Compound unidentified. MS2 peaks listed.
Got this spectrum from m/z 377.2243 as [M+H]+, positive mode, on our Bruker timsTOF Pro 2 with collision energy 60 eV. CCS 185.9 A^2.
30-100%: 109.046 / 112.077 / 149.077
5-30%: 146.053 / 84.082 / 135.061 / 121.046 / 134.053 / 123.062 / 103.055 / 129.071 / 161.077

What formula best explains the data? C21H29FN2O3. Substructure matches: amide, benzene ring, piperidine, aryl fluoride. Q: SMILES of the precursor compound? CC(C)C(=O)N1CCC(C(=O)NC2(c3cccc(F)c3)CCOCC2)CC1.
